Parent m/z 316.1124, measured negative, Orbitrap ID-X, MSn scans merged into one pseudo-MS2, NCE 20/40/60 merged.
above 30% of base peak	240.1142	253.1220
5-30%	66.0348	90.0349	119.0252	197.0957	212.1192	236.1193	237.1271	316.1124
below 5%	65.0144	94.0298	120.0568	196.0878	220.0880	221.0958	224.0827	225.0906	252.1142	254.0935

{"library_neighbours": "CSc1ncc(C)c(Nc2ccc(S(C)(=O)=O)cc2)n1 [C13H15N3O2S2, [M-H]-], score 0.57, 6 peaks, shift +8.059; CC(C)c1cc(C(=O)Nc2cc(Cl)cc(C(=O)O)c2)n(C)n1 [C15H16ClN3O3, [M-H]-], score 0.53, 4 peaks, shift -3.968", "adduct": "[M-H]-", "formula": "C16H19N3O2S", "fragments": "237.1271 C15H15N3-, 236.1193 C15H14N3-, 212.1192 C13H14N3-, 197.0957 C12H11N3-, 90.0349 C6H4N-", "rdbe": "9", "smiles": "CCc1cc(Nc2ccc(S(C)(=O)=O)cc2)nc(C2CC2)n1"}
